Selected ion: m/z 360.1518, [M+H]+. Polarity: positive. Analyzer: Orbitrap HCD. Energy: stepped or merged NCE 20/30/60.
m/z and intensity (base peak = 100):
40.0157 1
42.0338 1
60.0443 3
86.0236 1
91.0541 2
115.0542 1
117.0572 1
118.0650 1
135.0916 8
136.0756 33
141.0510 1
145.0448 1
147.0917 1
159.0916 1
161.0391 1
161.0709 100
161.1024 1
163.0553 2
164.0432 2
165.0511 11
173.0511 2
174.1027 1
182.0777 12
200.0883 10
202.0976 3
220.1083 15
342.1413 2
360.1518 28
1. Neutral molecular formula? C19H19F2N3O2
2. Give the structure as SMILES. O=C(Nc1ccc2c(n1)CCC2)N1CC(O)CC1c1ccc(F)c(F)c1
